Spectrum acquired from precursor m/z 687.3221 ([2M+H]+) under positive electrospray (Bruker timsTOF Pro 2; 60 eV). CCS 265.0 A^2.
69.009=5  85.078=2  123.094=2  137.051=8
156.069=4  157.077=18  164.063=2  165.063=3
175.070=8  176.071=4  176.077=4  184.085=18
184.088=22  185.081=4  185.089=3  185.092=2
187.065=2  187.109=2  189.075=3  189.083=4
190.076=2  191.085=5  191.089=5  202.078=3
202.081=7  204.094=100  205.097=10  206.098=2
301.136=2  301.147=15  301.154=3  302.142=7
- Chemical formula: C16H18FN7O
- Proposed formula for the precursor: C32H37F2N14O2+
- Product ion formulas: 204.094 C11H11FN3+; 202.078 C11H9FN3+; 69.009 C2HN2O+
- Canonical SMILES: C(CC)c1noc(CNc2ccc(F)c(-n3nnnc3C3CC3)c2)n1
